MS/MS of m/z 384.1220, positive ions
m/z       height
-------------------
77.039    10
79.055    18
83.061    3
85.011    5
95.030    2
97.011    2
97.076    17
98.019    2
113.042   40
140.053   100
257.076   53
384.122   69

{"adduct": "[M+H]+", "candidate_formulas": "C17H22FN3O2S2 (+2.5 ppm), C11H22ClF4N5OS (-5.9 ppm), C14H23ClF5NOS (+10.0 ppm); 130 CHNOPSFCl formulas within 10 ppm", "formula": "C17H22FN3O2S2", "smiles": "CC(C)c1cnc(CN2CCN(S(=O)(=O)c3ccc(F)cc3)CC2)s1", "instrument": "Bruker timsTOF Pro 2", "collision_energy": "20/40/60 eV combined", "ccs": "189.2"}
